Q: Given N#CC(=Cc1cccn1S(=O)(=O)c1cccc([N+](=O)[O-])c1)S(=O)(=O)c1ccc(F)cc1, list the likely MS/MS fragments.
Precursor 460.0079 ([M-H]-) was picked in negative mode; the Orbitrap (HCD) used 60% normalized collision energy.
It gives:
medium [5-30%]: 63.9620, 178.0530, 206.0479, 209.0513, 236.0455, 254.0142, 255.0227, 273.0125, 285.0822. tall [30-100%]: 95.0297, 158.9916, 300.0072.
